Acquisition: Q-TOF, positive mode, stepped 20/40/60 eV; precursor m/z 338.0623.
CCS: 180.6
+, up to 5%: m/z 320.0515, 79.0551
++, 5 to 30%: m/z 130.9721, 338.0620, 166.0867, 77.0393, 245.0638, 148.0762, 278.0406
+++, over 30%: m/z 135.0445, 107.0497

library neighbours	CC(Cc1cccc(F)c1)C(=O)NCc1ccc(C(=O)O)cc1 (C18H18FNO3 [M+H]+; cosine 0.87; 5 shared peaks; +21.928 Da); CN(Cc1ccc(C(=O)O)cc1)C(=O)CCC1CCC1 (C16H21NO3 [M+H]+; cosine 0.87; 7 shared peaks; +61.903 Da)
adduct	[M+H]+
formula	C16H16ClNO3S
fragments	135.0445 C8H7O2+, 130.9721 C5H4ClS+, 107.0497 C7H7O+
smiles	CN(Cc1ccc(C(=O)O)cc1)C(=O)CCc1ccc(Cl)s1
name	4-{[3-(5-chlorothiophen-2-yl)-N-methylpropanamido]methyl}benzoic acid
